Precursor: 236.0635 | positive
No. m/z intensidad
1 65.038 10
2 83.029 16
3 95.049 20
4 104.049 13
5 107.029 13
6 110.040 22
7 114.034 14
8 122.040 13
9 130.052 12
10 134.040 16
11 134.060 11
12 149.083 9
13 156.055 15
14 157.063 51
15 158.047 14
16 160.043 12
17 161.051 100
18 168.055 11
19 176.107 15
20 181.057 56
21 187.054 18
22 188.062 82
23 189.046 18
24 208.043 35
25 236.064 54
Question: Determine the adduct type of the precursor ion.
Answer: [M+H-H2O]+
Question: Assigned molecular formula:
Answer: C11H9F2N3O2
Question: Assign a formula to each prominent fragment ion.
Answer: 208.043 C10H6F2N2O+, 188.062 C10H7FN3+, 187.054 C10H6FN3+, 157.063 C9H7N3+, 156.055 C9H6N3+
Question: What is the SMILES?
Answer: O=C(O)c1cnn2c(C(F)F)cc(C3CC3)nc12
Question: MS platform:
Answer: Orbitrap ID-X, MSn scans merged into one pseudo-MS2
Question: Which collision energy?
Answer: NCE 20/40/45/60 merged
